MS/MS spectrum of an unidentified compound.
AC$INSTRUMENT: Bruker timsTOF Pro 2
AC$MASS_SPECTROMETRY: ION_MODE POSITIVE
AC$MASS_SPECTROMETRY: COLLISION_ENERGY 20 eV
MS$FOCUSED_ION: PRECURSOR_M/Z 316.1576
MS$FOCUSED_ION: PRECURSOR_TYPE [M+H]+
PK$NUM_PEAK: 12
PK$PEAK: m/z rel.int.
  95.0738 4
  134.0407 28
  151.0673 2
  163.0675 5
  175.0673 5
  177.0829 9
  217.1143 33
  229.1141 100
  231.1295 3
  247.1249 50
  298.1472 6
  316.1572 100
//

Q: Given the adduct [M+H]+, what is the neutral mass? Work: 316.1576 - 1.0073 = 315.1503 Da.
10 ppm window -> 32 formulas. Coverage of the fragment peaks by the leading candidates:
C15H25NO4S -0.3 ppm, 85%
C16H18FN5O +2.5 ppm, 99%
C8H22FN7O3S +4.6 ppm, 84%
Fragment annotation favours C16H18FN5O, with a +2.5 ppm error and RDBE of 10.
Fragment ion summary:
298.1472 C16H17FN5+, loss of water (H2O)
247.1249 C14H16FN2O+, loss of C2H3N3
231.1295 C14H16FN2+, loss of C2H3N3O
229.1141 C14H14FN2+, loss of C2H5N3O
217.1143 C13H14FN2+, loss of C3H5N3O
177.0829 C10H10FN2+, loss of C6H9N3O
175.0673 C10H8FN2+, loss of C6H11N3O
163.0675 C9H8FN2+, loss of C7H11N3O
134.0407 C8H5FN+, loss of C8H14N4O
Cleavage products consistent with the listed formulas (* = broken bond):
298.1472 *C1(Cn2ccnn2)CCCN(Cc2ccc(F)cc2C#N)C1
247.1249 *CC1(O)CCCN(Cc2ccc(F)cc2C#N)C1
231.1295 *CC1(*)CCCN(Cc2ccc(F)cc2C#N)C1
229.1141 *CC1(*)CCCN(Cc2ccc(F)cc2C#N)C1
Result: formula C16H18FN5O, SMILES N#Cc1cc(F)ccc1CN1CCCC(O)(Cn2ccnn2)C1
